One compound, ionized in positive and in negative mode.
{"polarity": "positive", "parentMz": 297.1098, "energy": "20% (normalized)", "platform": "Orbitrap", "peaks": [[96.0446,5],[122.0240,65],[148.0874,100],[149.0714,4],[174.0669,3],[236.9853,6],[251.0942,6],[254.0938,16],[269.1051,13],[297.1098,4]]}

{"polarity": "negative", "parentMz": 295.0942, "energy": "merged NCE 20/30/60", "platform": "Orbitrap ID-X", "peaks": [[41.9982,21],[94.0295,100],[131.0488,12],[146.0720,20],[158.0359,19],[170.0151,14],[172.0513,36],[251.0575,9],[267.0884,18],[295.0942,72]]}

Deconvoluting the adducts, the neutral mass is 296.1025 from 297.1098 as [M+H]+, 296.1015 from 295.0942 as [M-H]-.
Question: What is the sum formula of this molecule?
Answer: C14H12N6O2
Question: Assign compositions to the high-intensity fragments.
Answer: from the [M+H]+ precursor, 122.0240 C6H4NO2+; 96.0446 C5H6NO+
Question: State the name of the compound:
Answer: 6-hydroxy-N-[3-(5-methyl-1H-1,2,3,4-tetrazol-1-yl)phenyl]pyridine-3-carboxamide
Question: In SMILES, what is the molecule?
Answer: Cc1nnnn1-c1cccc(NC(=O)c2ccc(=O)[nH]c2)c1
